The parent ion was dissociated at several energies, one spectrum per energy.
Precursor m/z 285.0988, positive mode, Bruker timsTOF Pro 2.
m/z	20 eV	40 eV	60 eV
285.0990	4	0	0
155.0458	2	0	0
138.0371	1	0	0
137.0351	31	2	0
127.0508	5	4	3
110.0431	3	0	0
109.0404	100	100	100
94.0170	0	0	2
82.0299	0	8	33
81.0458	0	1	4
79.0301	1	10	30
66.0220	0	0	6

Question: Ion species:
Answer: [M+H]+
Question: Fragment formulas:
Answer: 109.0404 C5H5N2O+, 79.0301 C4H3N2+
Question: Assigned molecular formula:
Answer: C14H12N4O3
Question: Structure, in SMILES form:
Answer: COc1cncc(-c2nc(-c3ccccc3OC)no2)n1
